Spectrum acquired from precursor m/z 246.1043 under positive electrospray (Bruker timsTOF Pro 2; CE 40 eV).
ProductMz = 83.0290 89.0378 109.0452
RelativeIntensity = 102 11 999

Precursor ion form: [M+H]+
Formulas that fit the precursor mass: C13H12FN3O (+2.4 ppm), C12H17ClFNO (-5.1 ppm), C7H14F3N3O3 (-6.9 ppm); 14 CHNOPSFCl formulas within 10 ppm
Molecular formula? C13H12FN3O
Diagnostic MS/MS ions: 109.0452 = fluorobenzyl
Give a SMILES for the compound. CCc1nc(C#N)c(NCc2ccc(F)cc2)o1
